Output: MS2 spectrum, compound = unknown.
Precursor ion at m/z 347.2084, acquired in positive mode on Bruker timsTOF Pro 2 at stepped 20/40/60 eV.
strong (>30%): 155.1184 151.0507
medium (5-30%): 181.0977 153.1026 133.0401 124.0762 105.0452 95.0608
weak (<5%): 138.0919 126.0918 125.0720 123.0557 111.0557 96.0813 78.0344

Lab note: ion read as [M+H]+, so M = 347.2084 - 1.0073 = 346.2011 Da.
Entry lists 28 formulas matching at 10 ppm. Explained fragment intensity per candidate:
C18H26N4O3 +1.8 ppm, 99%
C12H27N8O2P +4.8 ppm, 96%
C11H23FN10O2 +6.3 ppm, 94%
C18H26N4O3 explains the most fragment signal, so it is taken as the formula (+1.8 ppm, 8 rings plus double bonds).
Key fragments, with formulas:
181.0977 C9H13N2O2+, loss of C9H14N2O
155.1184 C8H15N2O+, loss of C10H12N2O2
153.1026 C8H13N2O+, loss of C10H14N2O2
151.0507 C7H7N2O2+, loss of C11H20N2O
133.0401 C7H5N2O+, loss of C11H22N2O2
124.0762 C7H10NO+, loss of C11H17N3O2
123.0557 C6H7N2O+, loss of C12H20N2O2
105.0452 C6H5N2+, loss of C12H22N2O3
95.0608 C5H7N2+, loss of C13H20N2O3
Matched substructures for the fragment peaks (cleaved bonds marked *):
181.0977 *C(=O)N1CCCC2C(=O)N(C)CC21
155.1184 *N1CCCC2C(=O)N(C)CC21
153.1026 *N1CCCC2C(=O)N(C)CC21
151.0507 *Oc1ncc(C)cc1NC(*)=O
It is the C18H26N4O3 compound drawn as Cc1cnc(OC(C)C)c(NC(=O)N2CCCC3C(=O)N(C)CC32)c1.
